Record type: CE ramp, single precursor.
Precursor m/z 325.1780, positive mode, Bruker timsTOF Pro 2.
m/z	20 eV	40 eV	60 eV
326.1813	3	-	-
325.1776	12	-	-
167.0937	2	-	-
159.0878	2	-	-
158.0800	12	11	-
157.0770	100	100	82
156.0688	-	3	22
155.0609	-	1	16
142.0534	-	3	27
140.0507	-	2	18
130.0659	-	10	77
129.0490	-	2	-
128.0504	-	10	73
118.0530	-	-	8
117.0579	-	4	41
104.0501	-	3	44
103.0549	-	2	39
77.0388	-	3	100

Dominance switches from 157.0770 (C10H9N2+) to 77.0388 (C6H5+) across the collision energy range.
Note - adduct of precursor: [M+H]+. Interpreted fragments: 157.0770 C10H9N2+, 156.0688 C10H8N2+, 155.0609 C10H7N2+, 142.0534 C9H6N2+, 140.0507 C10H6N+, 128.0504 C9H6N+, 77.0388 C6H5+. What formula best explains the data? C17H20N6O. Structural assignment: C1C(OC)C(c2c[nH]nn2)CN1Cc1cnn(-c2ccccc2)c1. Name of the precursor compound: 4-[(3S,4S)-4-methoxy-1-[(1-phenyl-1H-pyrazol-4-yl)methyl]pyrrolidin-3-yl]-1H-1,2,3-triazole.
